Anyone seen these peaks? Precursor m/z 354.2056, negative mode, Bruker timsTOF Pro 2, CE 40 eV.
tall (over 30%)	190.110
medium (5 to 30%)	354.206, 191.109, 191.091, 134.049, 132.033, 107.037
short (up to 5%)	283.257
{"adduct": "[M-H]-", "formula": "C18H25N7O", "fragments": "190.110 C9H12N5-; 134.049 C5H4N5-; 132.033 C5H2N5-", "smiles": "Cn1ccnc1C1OCCCC1Nc1ncnc2c1cnn2C(C)(C)C"}
